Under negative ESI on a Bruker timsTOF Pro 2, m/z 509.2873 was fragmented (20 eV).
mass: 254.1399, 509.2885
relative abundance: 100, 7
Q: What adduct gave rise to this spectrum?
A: [2M-H]-
Q: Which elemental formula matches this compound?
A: C13H21NO4
